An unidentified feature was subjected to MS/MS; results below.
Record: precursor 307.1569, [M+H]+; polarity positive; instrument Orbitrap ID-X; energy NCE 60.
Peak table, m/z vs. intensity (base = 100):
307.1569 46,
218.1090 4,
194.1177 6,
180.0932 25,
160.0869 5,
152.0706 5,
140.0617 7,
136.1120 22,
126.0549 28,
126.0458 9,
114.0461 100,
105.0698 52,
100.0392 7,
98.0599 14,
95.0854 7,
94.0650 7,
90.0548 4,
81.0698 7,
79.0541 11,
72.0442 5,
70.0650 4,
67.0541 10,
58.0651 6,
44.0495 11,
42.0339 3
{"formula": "C15H19FN4O2", "smiles": "CN1CC2(CC3CCC(C2)N3c2ncncc2F)OCC1=O"}
